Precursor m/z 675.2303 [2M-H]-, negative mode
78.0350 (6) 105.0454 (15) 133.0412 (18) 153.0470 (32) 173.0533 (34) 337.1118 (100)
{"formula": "C15H16F2N4O3", "fragments": "337.1118 C15H15F2N4O3-; 173.0533 C7H7F2N2O-; 153.0470 C7H6FN2O-; 133.0412 C7H5N2O-; 105.0454 C6H5N2-; 78.0350 C5H4N-", "groups": "urea, pyridine", "name": "3-(5-cyclopropyl-3-methyl-1,2-oxazol-4-yl)-1-[2-(2,2-difluoroethoxy)pyridin-3-yl]urea", "smiles": "Cc1noc(C2CC2)c1NC(=O)Nc1cccnc1OCC(F)F", "instrument": "Bruker timsTOF Pro 2", "collision_energy": "stepped 20/40/60 eV", "ccs": "238.2"}
